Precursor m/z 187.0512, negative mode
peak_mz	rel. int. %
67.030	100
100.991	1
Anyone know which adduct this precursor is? [M-H]-. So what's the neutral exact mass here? 188.0586. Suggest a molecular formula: C10H8N2O2. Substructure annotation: carboxylic acid; benzene ring; imidazole. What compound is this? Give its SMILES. O=C(O)c1cccc(-n2ccnc2)c1. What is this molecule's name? 3-(1H-imidazol-1-yl)benzoic acid. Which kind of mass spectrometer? Orbitrap ID-X. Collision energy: 60% (normalized).
